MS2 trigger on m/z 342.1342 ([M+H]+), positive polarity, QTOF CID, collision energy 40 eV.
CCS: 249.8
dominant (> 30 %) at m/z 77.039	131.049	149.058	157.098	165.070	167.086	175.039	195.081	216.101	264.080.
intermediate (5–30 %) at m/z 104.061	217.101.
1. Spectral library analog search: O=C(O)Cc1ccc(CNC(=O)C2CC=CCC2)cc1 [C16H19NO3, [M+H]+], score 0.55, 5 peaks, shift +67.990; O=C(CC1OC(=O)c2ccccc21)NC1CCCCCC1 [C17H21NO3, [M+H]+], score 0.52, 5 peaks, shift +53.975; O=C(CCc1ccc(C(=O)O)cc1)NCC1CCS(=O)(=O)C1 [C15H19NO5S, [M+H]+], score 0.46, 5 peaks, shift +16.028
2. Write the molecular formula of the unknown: C19H19NO5
3. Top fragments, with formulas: 264.080 C17H12O3+; 216.101 C13H14NO2+; 175.039 C10H7O3+; 149.058 C9H9O2+; 131.049 C9H7O+; 104.061 C8H8+; 77.039 C6H5+
4. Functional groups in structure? carboxylic acid; amide; benzene ring
5. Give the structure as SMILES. CC1Oc2ccccc2OC1C(=O)NCCc1cccc(C(=O)O)c1
